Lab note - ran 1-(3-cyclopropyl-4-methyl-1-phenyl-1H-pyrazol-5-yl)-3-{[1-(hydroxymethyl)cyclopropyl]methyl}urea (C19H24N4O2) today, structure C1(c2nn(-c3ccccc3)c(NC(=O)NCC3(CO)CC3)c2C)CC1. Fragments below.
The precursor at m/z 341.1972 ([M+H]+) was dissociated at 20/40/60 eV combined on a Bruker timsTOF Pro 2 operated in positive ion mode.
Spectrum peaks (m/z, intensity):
mz <- c(77.039, 94.066, 118.066, 130.065, 132.070, 145.077, 172.090, 173.096, 212.082, 214.134, 240.114, 341.198)
intensity <- c(6, 4, 6, 11, 9, 3, 4, 5, 3, 36, 100, 22)
CCS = 186.2
